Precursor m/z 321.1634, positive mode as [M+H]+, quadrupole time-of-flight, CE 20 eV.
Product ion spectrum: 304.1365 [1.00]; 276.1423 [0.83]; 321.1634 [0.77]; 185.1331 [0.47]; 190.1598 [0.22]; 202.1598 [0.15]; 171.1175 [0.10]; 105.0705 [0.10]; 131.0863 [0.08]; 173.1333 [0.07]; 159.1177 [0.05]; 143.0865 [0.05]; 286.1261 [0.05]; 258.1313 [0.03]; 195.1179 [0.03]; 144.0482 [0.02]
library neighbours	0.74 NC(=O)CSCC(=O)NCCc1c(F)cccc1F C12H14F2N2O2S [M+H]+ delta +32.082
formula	C17H24N2O2S
fragments	304.1365 C17H22NO2S+, 276.1423 C16H22NOS+, 190.1598 C13H20N+
smiles	C(=O)(CSCC(N)=O)N1CCCCCC1c1cccc(C)c1
name	2-({2-[2-(3-methylphenyl)azepan-1-yl]-2-oxoethyl}sulfanyl)acetamide
